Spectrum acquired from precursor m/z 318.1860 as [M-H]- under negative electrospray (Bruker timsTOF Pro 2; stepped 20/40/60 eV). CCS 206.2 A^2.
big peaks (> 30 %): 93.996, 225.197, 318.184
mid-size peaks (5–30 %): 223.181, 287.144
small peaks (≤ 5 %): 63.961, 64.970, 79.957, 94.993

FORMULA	C14H29N3O3S
FRAGMENTS	287.144 C13H23N2O3S-; 225.197 C13H25N2O-; 223.181 C13H23N2O-; 93.996 CH4NO2S-
RDBE	2
SMILES	CCC(C)(C)C1CCC(NC(=O)CNS(=O)(=O)NC)CC1
